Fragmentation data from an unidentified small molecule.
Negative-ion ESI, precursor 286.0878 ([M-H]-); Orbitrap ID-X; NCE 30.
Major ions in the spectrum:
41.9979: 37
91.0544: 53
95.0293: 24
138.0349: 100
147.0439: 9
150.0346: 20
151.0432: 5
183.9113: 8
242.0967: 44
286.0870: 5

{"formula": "C16H14FNO3", "smiles": "O=C(NC(Cc1ccccc1)C(=O)O)c1ccc(F)cc1"}
